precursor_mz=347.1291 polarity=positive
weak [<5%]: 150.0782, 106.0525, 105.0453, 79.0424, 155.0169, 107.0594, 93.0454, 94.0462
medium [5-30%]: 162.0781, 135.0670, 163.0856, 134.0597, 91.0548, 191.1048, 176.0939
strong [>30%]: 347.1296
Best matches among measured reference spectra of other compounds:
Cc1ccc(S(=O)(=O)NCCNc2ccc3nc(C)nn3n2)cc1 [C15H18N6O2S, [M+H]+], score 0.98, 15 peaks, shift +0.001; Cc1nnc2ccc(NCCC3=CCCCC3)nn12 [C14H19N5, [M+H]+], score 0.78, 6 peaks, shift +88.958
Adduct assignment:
[M+Na]+
What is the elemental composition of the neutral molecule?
C18H17FN4O
What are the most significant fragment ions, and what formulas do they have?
191.1048 C10H13N3O+, 176.0939 C10H12N2O+, 163.0856 C9H11N2O+, 162.0781 C9H10N2O+, 134.0597 C8H8NO+
Any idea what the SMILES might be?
Cc1ccc(C#N)c(N2CCN(Cc3cccc(F)c3)C(=O)C2)n1
Which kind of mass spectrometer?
Bruker timsTOF Pro 2
CE:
20/40/60 eV combined
Collision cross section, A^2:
183.6
